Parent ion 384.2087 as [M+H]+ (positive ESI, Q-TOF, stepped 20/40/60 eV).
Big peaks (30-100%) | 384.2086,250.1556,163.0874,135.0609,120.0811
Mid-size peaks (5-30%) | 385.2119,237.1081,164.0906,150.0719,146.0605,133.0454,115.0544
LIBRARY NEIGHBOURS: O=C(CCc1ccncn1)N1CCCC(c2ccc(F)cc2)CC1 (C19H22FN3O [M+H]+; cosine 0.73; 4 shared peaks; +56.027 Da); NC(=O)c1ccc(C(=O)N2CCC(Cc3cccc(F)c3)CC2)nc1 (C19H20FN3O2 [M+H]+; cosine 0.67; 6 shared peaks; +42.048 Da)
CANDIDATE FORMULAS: C22H26FN3O2 (+1.4 ppm), C19H30ClF4N (+3.0 ppm), C15H31FN3O5P (+7.5 ppm), C11H30N9O2PS (+8.7 ppm); 54 CHNOPSFCl formulas within 10 ppm
FORMULA: C22H26FN3O2
FRAGMENTS: 250.1556 C13H20N3O2+, 150.0719 C9H9FN+, 146.0605 C9H8NO+, 135.0609 C9H8F+, 133.0454 C9H6F+, 120.0811 C8H10N+, 115.0544 C9H7+
SMILES: O=C(NCc1cccc(CN2CCOCC2)c1)NC1CCc2c(F)cccc21
